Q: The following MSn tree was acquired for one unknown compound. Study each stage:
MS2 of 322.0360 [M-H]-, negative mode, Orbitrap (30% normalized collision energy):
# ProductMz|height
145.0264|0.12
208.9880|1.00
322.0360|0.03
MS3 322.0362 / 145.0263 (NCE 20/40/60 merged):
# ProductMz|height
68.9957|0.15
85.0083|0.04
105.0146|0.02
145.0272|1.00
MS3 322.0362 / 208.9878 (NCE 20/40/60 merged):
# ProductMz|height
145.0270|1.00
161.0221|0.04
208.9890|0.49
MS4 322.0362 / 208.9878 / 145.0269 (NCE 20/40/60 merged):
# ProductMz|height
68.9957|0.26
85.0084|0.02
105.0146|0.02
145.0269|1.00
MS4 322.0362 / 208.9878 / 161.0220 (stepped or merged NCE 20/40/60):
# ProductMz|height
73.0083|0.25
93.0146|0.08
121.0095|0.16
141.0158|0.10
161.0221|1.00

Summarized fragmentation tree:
C12H11F3NO4S-, minus C5H7NO4S gives C7H4F3-
Formula	C12H12F3NO4S
Smiles	O=C(O)C1CCCN1S(=O)(=O)c1cccc(C(F)(F)F)c1
